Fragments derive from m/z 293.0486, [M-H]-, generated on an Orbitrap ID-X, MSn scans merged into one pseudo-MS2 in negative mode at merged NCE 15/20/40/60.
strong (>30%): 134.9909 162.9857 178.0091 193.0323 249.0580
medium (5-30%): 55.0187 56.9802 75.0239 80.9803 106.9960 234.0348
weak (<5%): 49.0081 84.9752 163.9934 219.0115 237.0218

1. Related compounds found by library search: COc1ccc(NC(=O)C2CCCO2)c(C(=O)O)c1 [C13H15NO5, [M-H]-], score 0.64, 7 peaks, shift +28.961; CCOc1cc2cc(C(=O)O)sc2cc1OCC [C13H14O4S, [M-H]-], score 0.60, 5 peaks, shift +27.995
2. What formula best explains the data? C14H14O5S
3. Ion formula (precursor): C14H13O5S-
4. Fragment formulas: 249.0580 C13H13O3S-, 193.0323 C10H9O2S-, 178.0091 C9H6O2S-
5. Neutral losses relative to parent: CO2 (carbon dioxide) to 249.0580
6. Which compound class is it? 1-benzothiophenes
7. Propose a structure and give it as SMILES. COc1cc2cc(C(=O)CCC(=O)O)sc2cc1OC
8. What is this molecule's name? MSA-2
